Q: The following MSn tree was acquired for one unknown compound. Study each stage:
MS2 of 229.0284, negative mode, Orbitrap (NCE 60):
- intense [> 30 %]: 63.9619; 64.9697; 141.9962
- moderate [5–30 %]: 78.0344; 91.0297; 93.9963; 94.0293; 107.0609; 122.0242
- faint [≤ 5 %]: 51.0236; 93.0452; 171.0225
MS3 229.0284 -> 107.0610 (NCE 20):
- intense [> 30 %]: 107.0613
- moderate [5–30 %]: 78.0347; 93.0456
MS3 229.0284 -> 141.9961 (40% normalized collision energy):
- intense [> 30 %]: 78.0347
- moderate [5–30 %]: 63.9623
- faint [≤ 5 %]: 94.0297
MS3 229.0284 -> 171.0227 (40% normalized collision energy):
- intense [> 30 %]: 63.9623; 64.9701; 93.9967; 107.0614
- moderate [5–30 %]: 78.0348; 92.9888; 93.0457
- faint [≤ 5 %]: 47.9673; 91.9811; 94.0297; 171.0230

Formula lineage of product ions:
C8H9N2O4S- -(C3H5NO2)-> C5H4NO2S-
C8H9N2O4S- -(C2H2O2)-> C6H7N2O2S-
Q: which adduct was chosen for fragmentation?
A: [M-H]-
Q: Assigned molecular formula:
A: C8H10N2O4S
Q: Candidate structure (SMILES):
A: CN(CC(=O)O)S(=O)(=O)c1cccnc1
